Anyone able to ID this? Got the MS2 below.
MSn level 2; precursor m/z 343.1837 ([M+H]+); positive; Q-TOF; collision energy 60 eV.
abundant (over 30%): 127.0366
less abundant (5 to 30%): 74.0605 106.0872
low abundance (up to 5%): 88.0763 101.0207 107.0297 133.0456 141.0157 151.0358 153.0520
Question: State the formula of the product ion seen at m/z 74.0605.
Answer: C3H8NO+
Question: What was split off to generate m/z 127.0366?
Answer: C10H20N2O3
Question: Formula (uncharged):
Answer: C17H24F2N2O3
Question: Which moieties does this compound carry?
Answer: alcohol; methoxy; urea; benzene ring; aryl fluoride
Question: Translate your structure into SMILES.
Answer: COCC(O)CNC(=O)NCC1(c2ccc(F)cc2F)CCCC1
